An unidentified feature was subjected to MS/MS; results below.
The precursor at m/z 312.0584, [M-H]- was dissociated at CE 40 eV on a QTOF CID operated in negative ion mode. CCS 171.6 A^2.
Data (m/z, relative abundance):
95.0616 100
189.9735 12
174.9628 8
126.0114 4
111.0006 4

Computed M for [M-H]-: 312.0584 + 1.0073 = 313.0657
Mass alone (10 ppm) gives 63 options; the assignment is C13H16ClN3O2S, error +1.6 ppm, RDBE 7.
Interpretation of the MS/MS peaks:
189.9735 C6H5ClNO2S-, loss of C7H10N2
174.9628 C6H4ClO2S-, loss of C7H11N3
111.0006 C6H4Cl-, loss of C7H11N3O2S
95.0616 C5H7N2-, loss of C8H8ClNO2S
Likely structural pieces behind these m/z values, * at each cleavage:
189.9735 *NS(=O)(=O)c1ccc(Cl)cc1
174.9628 *S(=O)(=O)c1ccc(Cl)cc1
111.0006 *c1ccc(Cl)cc1
95.0616 *n1nc(C)cc1C
Confirmed: Cc1cc(C)n(CCNS(=O)(=O)c2ccc(Cl)cc2)n1 (C13H16ClN3O2S).
